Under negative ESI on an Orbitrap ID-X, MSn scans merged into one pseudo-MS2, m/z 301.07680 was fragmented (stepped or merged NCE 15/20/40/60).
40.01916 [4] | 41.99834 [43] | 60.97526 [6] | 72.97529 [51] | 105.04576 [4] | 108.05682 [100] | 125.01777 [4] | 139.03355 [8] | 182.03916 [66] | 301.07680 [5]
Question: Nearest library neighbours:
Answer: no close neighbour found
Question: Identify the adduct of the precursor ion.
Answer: [M-H]-
Question: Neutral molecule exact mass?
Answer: 302.0837
Question: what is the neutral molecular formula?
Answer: C14H14N4O2S
Question: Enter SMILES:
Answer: Cc1ccc(SCC(=O)NC(=O)Nc2ccccc2)nn1
